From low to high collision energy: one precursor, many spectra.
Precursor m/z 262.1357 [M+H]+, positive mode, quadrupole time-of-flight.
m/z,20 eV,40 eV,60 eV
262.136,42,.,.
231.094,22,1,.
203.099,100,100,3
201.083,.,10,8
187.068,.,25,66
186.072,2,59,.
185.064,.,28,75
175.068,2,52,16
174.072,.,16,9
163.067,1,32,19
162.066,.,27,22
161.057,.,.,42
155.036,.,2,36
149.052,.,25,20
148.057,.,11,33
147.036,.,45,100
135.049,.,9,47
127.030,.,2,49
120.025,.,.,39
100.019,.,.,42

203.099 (C12H12FN2+) dominates at low energy and 147.036 (C8H4FN2+) at high energy.
{"fragments": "231.094 C13H12FN2O+, 203.099 C12H12FN2+, 187.068 C11H8FN2+, 186.072 C12H9FN+, 185.064 C12H8FN+, 175.068 C10H8FN2+, 174.072 C11H9FN+, 163.067 C9H8FN2+", "formula": "C14H16FN3O", "smiles": "CNC(=O)C1CCCN(c2cccc(F)c2C#N)C1", "name": "1-(2-cyano-3-fluorophenyl)-N-methylpiperidine-3-carboxamide"}
